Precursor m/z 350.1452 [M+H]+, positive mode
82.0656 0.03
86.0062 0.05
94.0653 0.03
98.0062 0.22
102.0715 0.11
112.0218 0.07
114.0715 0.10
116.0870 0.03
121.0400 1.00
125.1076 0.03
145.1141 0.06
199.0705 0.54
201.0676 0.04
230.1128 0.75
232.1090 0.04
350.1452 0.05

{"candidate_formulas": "C16H20FN5OS (+1.9 ppm), C20H25Cl2N (+4.3 ppm), C9H25Cl2N7O3 (-4.8 ppm), C12H26ClF2N3O2S (-6.6 ppm); 62 CHNOPSFCl formulas within 10 ppm", "formula": "C16H20FN5OS", "fragments": "230.1128 C10H17FN3S+; 199.0705 C9H12FN2S+; 145.1141 C7H14FN2+; 121.0400 C6H5N2O+; 114.0715 C6H9FN+; 112.0218 C5H6NS+; 102.0715 C5H9FN+; 98.0062 C4H4NS+", "smiles": "CN(CC1CC(F)CN1Cc1nccs1)C(=O)Nc1cccnc1", "name": "3-{[(2S,4S)-4-fluoro-1-[(1,3-thiazol-2-yl)methyl]pyrrolidin-2-yl]methyl}-3-methyl-1-(pyridin-3-yl)urea", "instrument": "Bruker timsTOF Pro 2", "collision_energy": "20/40/60 eV combined", "ccs": "176.0"}
